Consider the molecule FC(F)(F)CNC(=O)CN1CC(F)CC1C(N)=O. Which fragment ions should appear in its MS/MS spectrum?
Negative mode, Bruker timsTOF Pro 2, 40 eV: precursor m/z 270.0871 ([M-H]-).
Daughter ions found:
dominant (above 30% of base peak) at m/z 151.0521 [C7H7N2O2-], 171.0583 [C7H8FN2O2-].
intermediate (5-30%) at m/z 95.0250 [C4H3N2O-], 103.9954 [C3F2NO-], 108.0459 [C6H6NO-], 109.0404 [C5H5N2O-], 120.0270 [C4H4F2NO-], 149.0359 [C7H5N2O2-].
